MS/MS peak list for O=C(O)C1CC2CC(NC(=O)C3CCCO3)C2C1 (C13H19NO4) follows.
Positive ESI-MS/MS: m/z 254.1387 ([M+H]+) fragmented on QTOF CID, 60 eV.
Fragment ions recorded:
- high (> 30 %): 91.0544 [C7H7+] 77.0387 [C6H5+]
- mid (5–30 %): 93.0699 [C7H9+] 78.0462 [C6H6+] 71.0492 [C4H7O+]
Ion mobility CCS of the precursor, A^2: 162.6
